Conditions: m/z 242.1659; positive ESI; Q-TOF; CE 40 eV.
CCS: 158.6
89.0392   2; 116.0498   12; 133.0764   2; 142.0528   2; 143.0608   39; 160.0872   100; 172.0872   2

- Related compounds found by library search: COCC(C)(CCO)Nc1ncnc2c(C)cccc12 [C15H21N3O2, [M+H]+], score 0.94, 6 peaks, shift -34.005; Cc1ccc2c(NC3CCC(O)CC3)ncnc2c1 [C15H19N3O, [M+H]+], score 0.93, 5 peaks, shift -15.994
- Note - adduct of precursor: [M+H]+
- Composition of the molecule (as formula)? C15H19N3
- Rings/DBs: 8
- Structural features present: benzene ring; pyrimidine
- What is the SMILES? Cc1cccc2c(NC(C)(C)C3CC3)ncnc12
